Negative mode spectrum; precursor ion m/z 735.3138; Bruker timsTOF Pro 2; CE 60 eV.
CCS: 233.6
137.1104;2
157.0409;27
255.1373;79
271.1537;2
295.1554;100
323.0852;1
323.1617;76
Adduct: [2M-H]-
Formula: C18H20N6O3
Precursor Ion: C36H39N12O6-
Fragments: 157.0409 C9H5N2O-
Smiles: Cn1nc(C(C)(C)C)cc1C(=O)Nc1cccc(-n2cc(C(=O)O)nn2)c1
